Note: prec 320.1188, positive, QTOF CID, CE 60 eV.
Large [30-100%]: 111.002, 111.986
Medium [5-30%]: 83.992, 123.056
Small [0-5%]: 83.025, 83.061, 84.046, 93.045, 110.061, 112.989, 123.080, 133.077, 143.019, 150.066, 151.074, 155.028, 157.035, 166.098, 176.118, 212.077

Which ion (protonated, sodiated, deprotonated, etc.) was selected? [M+H]+
What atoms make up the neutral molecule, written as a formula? C14H17N5O2S
Peak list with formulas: 111.986 C4H2NOS+, 111.002 C4H3N2S+, 83.992 C3H2NS+
Moieties: amide, methoxy, piperazine, thiazole, pyrimidine
What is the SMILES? COc1cc(C)nc(N2CCN(C(=O)c3cscn3)CC2)n1
